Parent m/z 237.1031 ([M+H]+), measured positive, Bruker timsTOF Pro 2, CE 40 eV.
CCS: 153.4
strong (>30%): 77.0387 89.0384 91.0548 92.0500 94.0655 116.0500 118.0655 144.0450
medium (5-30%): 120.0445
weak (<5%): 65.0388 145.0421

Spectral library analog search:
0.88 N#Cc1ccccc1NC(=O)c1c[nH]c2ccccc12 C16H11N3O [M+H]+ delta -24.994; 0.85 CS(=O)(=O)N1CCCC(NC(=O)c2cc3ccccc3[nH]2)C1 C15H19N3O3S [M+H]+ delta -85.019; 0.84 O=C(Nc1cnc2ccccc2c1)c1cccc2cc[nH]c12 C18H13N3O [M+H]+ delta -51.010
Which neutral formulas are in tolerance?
C15H12N2O (+3.6 ppm), C7H13F5N2O (+4.3 ppm), C9H14F2N2O3 (-6.0 ppm), C7H16N4O3S (+6.4 ppm); 11 CHNOPSFCl formulas within 10 ppm
Which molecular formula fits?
C15H12N2O
For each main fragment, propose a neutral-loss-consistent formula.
144.0450 C9H6NO+; 120.0445 C7H6NO+; 118.0655 C8H8N+; 116.0500 C8H6N+; 94.0655 C6H8N+; 92.0500 C6H6N+; 77.0387 C6H5+
Neutral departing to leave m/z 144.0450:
C6H7N
Chemical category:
Benzenoids / Benzene and substituted derivatives
Putative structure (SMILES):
O=C(Nc1ccccc1)c1cc2ccccc2[nH]1
Title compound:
N-Phenyl-1H-indole-2-carboxamide
